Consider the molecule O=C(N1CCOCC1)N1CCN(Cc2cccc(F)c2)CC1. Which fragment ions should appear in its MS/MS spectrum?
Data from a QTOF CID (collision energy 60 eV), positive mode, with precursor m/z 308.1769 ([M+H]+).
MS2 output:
 m/z (Th)       int       ion
-----------------------------
   70.029        36   C3H4NO+
   83.029        16
   89.038         2     C7H5+
  109.045       100    C7H6F+
  114.055         7  C5H8NO2+
CCS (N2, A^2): 171.0
